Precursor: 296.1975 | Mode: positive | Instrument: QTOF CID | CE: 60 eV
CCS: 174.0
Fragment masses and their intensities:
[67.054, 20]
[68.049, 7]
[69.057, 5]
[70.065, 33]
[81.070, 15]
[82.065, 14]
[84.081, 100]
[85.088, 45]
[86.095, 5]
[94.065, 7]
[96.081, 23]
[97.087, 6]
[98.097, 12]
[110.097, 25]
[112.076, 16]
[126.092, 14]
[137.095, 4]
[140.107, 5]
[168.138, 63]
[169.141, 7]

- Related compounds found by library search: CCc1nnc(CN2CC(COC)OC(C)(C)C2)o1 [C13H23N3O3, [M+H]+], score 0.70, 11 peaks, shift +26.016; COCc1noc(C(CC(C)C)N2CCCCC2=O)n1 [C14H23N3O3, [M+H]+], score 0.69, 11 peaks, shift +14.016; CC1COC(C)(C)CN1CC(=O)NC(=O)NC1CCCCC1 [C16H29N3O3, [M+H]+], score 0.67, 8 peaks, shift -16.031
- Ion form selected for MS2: [M+H]+
- So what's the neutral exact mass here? 295.1896
- Candidate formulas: C8H25N9OS (-0.2 ppm), C15H25N3O3 (+2.1 ppm), C13H30NO4P (-3.5 ppm), C10H26ClN7O (+5.0 ppm), C13H22FN7 (-6.3 ppm); 13 CHNOPSFCl formulas within 10 ppm
- Top-ranked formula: C15H25N3O3
- Top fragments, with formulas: 168.138 C10H18NO+; 112.076 C6H10NO+; 110.097 C7H12N+; 96.081 C6H10N+; 84.081 C5H10N+; 81.070 C6H9+; 70.065 C4H8N+; 67.054 C5H7+
- Name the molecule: 4-{2-[(4aR,7aR)-2,2-dimethyl-octahydrocyclopenta[b][1,4]oxazin-4-yl]acetyl}piperazin-2-one
- What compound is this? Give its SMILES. CC1(C)CN(CC(=O)N2CCNC(=O)C2)C2CCCC2O1
